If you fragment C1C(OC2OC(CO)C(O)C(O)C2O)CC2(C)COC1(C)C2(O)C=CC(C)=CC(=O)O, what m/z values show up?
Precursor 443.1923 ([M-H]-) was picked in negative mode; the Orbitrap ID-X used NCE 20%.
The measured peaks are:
# Big peaks, over 30%
443.1906
# Mid-size peaks, 5 to 30%
99.0447 101.0240
# Small peaks, up to 5%
299.1118 57.0341 125.0239 281.1018 59.0134
